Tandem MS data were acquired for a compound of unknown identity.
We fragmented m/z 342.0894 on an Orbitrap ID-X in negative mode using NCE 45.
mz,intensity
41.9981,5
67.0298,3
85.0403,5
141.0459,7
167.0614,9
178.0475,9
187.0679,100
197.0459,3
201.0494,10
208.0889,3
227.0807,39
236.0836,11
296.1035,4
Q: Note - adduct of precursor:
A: [M-H]-
Q: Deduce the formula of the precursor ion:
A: C15H15F3N3OS-
Q: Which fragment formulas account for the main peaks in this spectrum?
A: 227.0807 C11H10F3N2-, 197.0459 C10H6F3N-, 187.0679 C11H8FN2-, 178.0475 C10H6F2N-, 167.0614 C11H7N2-, 85.0403 C3H5N2O-, 67.0298 C3H3N2-, 41.9981 CNO-
Q: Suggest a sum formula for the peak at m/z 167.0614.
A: C11H7N2-
Q: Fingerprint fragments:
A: 41.9981 = cyanate
Q: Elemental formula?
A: C15H16F3N3OS
Q: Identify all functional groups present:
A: amide, secondary amine, thioether, benzene ring, indole, trifluoromethyl
Q: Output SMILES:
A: O=C(NCCc1c(C(F)(F)F)[nH]c2ccccc12)C1CSCN1
